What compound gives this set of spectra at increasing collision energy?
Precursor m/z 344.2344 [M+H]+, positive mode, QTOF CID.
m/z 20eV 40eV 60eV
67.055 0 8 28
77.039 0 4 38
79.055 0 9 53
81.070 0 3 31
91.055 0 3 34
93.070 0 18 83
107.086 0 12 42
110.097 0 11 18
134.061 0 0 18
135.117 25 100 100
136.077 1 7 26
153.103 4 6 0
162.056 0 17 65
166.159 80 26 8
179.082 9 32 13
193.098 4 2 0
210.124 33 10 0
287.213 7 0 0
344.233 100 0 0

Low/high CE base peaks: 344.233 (C20H30N3O2+) / 135.117 (C10H15+).
Fragments	210.124 C10H16N3O2+, 179.082 C9H11N2O2+, 166.159 C11H20N+, 162.056 C9H8NO2+, 136.077 C8H10NO+, 135.117 C10H15+, 134.061 C8H8NO+, 110.097 C7H12N+
Formula	C20H29N3O2
Smiles	c1(C(=O)N(C)C2C3CC4CC(C3)CC2C4)[nH]c(C)c(C(N)=O)c1CC
